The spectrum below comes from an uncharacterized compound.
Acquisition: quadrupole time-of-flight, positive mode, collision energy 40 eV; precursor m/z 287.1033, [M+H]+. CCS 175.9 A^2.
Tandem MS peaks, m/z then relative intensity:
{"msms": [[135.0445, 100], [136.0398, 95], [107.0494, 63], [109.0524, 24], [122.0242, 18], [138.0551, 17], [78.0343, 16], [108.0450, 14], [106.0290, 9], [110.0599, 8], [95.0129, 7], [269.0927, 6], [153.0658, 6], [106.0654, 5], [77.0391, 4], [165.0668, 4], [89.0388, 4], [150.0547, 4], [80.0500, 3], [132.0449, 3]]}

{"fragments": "138.0551 C7H8NO2+; 136.0398 C7H6NO2+; 135.0445 C8H7O2+; 122.0242 C6H4NO2+; 109.0524 C6H7NO+; 108.0450 C6H6NO+; 107.0494 C7H7O+; 78.0343 C5H4N+", "formula": "C15H14N2O4", "rdbe": "10", "groups": "carboxylic acid, amide, methoxy, benzene ring, pyridine", "smiles": "c1(C(=O)NCc2ccc(C(=O)O)cc2)ccc(OC)nc1"}
